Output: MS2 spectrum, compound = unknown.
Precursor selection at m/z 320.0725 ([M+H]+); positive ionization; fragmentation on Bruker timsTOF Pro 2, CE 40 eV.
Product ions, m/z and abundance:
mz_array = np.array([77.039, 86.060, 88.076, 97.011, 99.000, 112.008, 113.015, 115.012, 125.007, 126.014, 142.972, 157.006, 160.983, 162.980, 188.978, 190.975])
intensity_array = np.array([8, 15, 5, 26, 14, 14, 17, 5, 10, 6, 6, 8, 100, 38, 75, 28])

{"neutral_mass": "319.0645", "diagnostic_ions": "77.039 = phenyl", "formula": "C13H18ClNO4S", "rdbe": "5", "name": "4-(5-chloro-2-ethoxy-4-methylbenzenesulfonyl)morpholine", "smiles": "CCOc1cc(C)c(Cl)cc1S(=O)(=O)N1CCOCC1"}
